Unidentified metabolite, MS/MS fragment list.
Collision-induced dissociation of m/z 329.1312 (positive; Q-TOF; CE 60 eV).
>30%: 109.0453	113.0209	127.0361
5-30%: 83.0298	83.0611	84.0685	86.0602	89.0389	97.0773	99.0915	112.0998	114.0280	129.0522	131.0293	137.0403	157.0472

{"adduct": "[M+H]+", "formula": "C15H18F2N2O4", "groups": "carboxylic acid; amide; tertiary amine; benzene ring; piperazine; aryl fluoride", "smiles": "CC(Oc1cccc(F)c1F)C(=O)N1CCN(CC(=O)O)CC1"}
